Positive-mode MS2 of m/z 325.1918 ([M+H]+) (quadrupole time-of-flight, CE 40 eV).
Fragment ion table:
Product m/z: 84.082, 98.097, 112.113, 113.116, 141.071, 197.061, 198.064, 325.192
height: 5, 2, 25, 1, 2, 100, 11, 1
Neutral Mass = 324.1838
Precursor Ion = C20H25N2O2+
Formula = C20H24N2O2
Rdbe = 10
Smiles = c1(Oc2ccccc2C(=O)NCC2CCCN2CC)ccccc1
Name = N-[(1-ethylpyrrolidin-2-yl)methyl]-2-phenoxybenzamide
